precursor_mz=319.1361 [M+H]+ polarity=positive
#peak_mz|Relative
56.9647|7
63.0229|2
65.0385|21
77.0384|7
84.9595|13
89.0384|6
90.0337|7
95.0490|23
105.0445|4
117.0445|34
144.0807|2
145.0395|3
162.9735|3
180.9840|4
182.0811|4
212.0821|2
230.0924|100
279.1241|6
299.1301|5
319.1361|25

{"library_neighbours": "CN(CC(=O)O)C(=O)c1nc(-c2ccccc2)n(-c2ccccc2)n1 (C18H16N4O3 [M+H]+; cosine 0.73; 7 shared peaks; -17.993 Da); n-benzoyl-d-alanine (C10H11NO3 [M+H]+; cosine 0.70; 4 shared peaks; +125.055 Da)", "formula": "C16H16F2N4O", "neutral_losses": "FH (hydrogen fluoride) to 299.1301", "diagnostic_ions": "77.0384 = phenyl", "name": "5-cyclopropyl-N-[1-(difluoromethyl)cyclopropyl]-1-phenyl-1H-1,2,4-triazole-3-carboxamide", "smiles": "c1cccc(-n2nc(C(=O)NC3(C(F)F)CC3)nc2C2CC2)c1", "instrument": "Orbitrap ID-X, MSn scans merged into one pseudo-MS2", "collision_energy": "merged NCE 20/30/40/60"}
